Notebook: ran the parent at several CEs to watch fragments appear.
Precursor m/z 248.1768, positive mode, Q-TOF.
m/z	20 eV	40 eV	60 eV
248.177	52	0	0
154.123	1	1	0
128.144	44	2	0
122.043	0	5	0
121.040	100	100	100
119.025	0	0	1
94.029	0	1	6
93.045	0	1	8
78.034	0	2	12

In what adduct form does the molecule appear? [M+H]+. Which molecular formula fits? C14H21N3O. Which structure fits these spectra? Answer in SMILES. CC1CCCC(C)N(C(=O)Nc2cccnc2)C1. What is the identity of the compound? 2,6-dimethyl-N-(pyridin-3-yl)azepane-1-carboxamide.
